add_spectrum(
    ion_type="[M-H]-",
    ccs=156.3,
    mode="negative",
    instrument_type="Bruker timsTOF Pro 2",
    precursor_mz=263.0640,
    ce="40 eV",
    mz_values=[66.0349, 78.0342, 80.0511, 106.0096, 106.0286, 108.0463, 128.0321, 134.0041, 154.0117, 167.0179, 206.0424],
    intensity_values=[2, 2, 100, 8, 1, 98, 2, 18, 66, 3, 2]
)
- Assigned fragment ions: 154.0117 C7H2F2NO-, 134.0041 C7HFNO-, 106.0096 C6HFN-, 80.0511 C5H6N-
- From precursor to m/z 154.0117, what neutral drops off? C6H7NO
- What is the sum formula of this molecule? C13H10F2N2O2
- SMILES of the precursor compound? Cn1ccc(C(=O)Nc2ccc(F)c(F)c2)cc1=O
